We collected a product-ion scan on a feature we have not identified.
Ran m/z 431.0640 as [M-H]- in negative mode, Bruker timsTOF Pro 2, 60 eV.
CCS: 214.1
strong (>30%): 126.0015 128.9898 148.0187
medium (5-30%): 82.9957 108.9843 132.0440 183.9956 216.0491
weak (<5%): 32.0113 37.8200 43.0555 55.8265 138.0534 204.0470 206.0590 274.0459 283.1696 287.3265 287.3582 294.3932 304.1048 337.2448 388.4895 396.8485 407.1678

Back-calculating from [M-H]-, 431.0640 + 1.0073 yields a neutral mass of 432.0713 Da.
Of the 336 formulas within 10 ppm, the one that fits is C21H18ClFN2O3S (+0.5 ppm, RDBE 13).
So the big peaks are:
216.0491 C12H10NOS-, loss of C9H7ClFNO2
132.0440 C8H6NO-, loss of C13H11ClFNO2S
126.0015 C5H4NOS-, loss of C16H13ClFNO2
108.9843 C6H2Cl-, loss of C15H15FN2O3S
82.9957 C4H3S-, loss of C17H14ClFN2O3
Taken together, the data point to N-[(4-{[1-(4-chloro-3-fluorophenyl)-2-hydroxyethyl]carbamoyl}phenyl)methyl]thiophene-2-carboxamide (C21H18ClFN2O3S; O=C(NC(CO)c1ccc(Cl)c(F)c1)c1ccc(CNC(=O)c2cccs2)cc1).
